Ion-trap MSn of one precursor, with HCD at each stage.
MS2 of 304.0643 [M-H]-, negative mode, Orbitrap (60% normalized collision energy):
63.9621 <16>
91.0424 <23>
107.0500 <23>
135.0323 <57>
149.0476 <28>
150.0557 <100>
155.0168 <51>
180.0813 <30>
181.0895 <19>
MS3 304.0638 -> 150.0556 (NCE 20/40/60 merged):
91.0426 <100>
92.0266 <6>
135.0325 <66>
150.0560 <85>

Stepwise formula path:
C15H14NO4S- -(C7H6O2S)-> C8H8NO2-
1. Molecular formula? C15H15NO4S
2. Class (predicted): Benzene and substituted derivatives / Toluenes
3. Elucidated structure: COC(=O)c1cccc(NS(=O)(=O)c2ccc(C)cc2)c1
4. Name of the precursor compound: MSAB
